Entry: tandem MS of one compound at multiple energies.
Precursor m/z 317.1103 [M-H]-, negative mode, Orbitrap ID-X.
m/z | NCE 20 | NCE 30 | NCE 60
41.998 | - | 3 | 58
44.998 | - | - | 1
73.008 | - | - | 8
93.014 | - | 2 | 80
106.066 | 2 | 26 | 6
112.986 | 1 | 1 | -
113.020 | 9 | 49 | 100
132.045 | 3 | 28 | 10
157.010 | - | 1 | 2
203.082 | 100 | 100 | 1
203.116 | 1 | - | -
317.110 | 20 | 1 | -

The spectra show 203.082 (C11H11N2O2-) as the strongest signal at low energy, with 113.020 (C6H3F2-) taking its place at high energy.
- Major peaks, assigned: 203.082 C11H11N2O2-; 132.045 C8H6NO-; 113.020 C6H3F2-; 106.066 C7H8N-; 93.014 C6H2F-; 41.998 CNO-
- What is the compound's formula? C17H16F2N2O2
- Which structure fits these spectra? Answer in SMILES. CCNC(=O)c1ccc(C)c(NC(=O)c2cccc(F)c2F)c1
